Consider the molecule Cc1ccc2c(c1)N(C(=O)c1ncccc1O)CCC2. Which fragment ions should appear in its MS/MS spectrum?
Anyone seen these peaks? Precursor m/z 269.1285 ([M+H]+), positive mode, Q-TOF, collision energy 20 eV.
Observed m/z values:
above 30% of base peak: 148.1128 / 269.1290. 5-30%: 122.0242 / 94.0294. below 5%: 120.0814.
Ion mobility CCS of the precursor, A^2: 157.0
